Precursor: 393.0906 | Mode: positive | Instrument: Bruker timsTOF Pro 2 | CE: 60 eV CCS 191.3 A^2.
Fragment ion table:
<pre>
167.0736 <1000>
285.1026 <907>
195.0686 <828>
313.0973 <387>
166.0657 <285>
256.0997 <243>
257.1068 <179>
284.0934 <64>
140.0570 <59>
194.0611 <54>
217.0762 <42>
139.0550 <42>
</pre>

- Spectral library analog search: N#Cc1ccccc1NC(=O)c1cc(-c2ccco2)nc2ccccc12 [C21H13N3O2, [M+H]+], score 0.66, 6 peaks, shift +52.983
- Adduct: [M+H]+
- MONOISOTOPIC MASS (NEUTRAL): 392.0831
- Formulas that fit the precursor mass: C21H16N2O4S (+0.6 ppm), C26H13FO3 (-4.0 ppm), C17H9F5N6 (+6.2 ppm), C21H16F4OS (-6.3 ppm); 197 CHNOPSFCl formulas within 10 ppm
- Predicted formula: C21H16N2O4S
- Any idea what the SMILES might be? CS(=O)(=O)c1ccccc1NC(=O)c1cc(-c2ccco2)nc2ccccc12
